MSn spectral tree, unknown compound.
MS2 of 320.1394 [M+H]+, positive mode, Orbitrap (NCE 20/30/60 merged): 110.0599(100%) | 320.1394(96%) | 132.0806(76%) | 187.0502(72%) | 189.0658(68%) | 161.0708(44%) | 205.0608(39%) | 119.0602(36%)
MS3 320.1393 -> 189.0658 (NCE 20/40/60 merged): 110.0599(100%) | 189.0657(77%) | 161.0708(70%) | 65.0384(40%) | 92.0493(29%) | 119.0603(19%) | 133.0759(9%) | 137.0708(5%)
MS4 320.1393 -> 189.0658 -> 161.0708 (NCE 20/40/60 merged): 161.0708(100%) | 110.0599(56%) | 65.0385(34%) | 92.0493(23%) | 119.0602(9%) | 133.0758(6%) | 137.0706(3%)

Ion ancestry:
C19H18N3O2+ -(C9H9N)-> C10H9N2O2+ -(CO)-> C9H9N2O+
- Which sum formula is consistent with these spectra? C19H17N3O2
- Assigned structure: Cc1ccc2ncc(C(=O)N3CCc4ccccc4C3)c(=O)n2c1
